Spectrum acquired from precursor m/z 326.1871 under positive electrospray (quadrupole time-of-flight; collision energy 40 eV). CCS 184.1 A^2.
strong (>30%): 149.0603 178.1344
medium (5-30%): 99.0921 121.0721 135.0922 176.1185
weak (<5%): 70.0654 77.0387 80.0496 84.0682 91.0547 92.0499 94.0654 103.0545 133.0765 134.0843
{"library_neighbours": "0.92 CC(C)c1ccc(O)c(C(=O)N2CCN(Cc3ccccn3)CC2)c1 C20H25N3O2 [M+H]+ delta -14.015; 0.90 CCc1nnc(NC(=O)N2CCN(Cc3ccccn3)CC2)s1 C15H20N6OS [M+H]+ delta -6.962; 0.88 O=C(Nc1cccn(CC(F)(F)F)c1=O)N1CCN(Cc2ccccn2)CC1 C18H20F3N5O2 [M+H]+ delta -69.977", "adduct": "[M+H]+", "formula": "C19H23N3O2", "rdbe": "10", "smiles": "CCc1ccc(O)c(C(=O)N2CCN(Cc3ccccn3)CC2)c1"}
